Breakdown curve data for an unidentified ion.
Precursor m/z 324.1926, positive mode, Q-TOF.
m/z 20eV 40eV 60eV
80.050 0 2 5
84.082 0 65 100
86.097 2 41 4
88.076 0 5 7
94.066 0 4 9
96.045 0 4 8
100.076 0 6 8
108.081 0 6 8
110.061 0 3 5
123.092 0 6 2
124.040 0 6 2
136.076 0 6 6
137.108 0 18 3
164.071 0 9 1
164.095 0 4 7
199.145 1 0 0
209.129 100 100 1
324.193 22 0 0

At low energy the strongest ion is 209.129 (C11H17N2O2+), but at high energy 84.082 (C5H10N+) outgrows it.
adduct	[M+H]+
formula	C16H25N3O4
smiles	CC(C)C(NCc1noc2c1COCC2)C(=O)N1CCOCC1
